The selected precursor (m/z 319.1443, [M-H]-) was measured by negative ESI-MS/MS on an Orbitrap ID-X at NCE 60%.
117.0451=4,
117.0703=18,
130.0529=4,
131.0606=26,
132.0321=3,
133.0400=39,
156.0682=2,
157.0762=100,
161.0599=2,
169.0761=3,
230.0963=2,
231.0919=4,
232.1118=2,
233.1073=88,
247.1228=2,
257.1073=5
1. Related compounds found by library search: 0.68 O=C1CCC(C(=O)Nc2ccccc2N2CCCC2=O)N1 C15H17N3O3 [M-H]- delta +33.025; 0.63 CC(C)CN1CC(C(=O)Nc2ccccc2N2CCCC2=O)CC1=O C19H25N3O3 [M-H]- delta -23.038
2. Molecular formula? C20H20N2O2
3. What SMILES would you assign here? Cc1ccc(C2Nc3ccccc3NC3=C2C(=O)OC(C)C3)cc1
